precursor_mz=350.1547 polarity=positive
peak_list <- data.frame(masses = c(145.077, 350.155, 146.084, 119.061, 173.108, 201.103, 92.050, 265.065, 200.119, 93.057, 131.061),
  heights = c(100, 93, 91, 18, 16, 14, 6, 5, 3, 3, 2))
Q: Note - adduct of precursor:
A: [M+H]+
Q: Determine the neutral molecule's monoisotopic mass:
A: 349.1460
Q: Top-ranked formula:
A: C17H23N3O3S
Q: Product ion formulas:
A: 146.084 C9H10N2+; 145.077 C9H9N2+; 119.061 C7H7N2+
Q: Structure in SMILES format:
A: Cc1cccn2cc(CS(=O)(=O)C(C)C(=O)NC3CCCC3)nc12
Q: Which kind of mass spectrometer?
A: Bruker timsTOF Pro 2
Q: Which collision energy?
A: 20/40/60 eV combined
